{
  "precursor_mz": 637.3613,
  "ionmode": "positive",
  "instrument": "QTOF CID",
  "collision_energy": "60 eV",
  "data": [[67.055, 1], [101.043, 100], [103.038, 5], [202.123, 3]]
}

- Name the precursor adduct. [2M+H]+
- Which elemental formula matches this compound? C18H26N2OS
- Assign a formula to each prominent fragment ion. 101.043 C5H9S+
- Give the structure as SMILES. C(=O)(c1ccc(CNC2CCCSC2)cc1)N1CCCCC1
